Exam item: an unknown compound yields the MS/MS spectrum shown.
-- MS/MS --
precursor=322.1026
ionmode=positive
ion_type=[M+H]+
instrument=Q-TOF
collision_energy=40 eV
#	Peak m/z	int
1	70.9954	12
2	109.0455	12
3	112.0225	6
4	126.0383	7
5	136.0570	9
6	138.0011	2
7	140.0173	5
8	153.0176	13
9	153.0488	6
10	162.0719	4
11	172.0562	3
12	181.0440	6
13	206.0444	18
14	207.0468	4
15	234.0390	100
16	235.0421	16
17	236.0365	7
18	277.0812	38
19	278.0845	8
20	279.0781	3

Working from [M+H]+: M = 322.1026 - 1.0073 = 321.0953 Da.
How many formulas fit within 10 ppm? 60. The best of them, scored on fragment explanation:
C15H16FN3O2S +1.9 ppm, 93%
C12H14F3N3O4 +5.2 ppm, 80%
C10H11N9O4 +6.0 ppm, 81%
C8H19ClF2N5O2P +6.3 ppm, 80%
No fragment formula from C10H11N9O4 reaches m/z 109.0455, yet C15H16FN3O2S explains it as C7H6F+.
Looks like C15H16FN3O2S is the answer: fragments fit, +1.9 ppm, RDBE 9.
Diagnostic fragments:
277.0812 C14H14FN2OS+, loss of formamide (or NH3 + CO) (CH3NO)
234.0390 C12H9FNOS+, loss of C3H8N2O
206.0444 C11H9FNS+, loss of C4H8N2O2
109.0455 C7H6F+, loss of C8H11N3O2S; fluorobenzyl
Annotated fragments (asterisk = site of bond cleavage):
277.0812 *C(C)NC(=O)c1sc(Cc2ccc(F)cc2)nc1C
234.0390 *C(=O)c1sc(Cc2ccc(F)cc2)nc1C
206.0444 *c1sc(Cc2ccc(F)cc2)nc1C
109.0455 *Cc1ccc(F)cc1
Identified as Cc1nc(Cc2ccc(F)cc2)sc1C(=O)NC(C)C(N)=O (molecular formula C15H16FN3O2S).
